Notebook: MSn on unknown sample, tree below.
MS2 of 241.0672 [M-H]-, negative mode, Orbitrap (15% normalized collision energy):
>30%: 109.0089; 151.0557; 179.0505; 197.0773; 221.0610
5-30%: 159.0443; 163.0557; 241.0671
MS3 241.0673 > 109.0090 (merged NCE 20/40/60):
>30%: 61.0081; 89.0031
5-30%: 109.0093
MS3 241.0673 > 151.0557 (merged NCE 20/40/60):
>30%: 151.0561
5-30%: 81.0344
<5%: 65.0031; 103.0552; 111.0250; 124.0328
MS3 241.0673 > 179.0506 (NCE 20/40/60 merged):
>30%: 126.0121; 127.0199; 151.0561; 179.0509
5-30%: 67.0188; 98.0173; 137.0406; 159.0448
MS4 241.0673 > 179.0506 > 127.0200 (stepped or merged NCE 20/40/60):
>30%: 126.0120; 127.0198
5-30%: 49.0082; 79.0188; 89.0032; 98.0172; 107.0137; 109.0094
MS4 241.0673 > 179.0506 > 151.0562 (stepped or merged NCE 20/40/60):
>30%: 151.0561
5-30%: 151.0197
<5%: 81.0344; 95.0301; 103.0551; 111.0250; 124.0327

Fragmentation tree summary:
C12H11F2O3- -(C2H3FO)-> C10H8FO2- -(C4H4)-> C6H4FO2-
C12H11F2O3- -(C2H3FO)-> C10H8FO2- -(CO)-> C9H8FO-
Determine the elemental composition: C12H12F2O3. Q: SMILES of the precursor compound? O=C(O)C1(c2ccc(F)cc2F)CCOCC1.
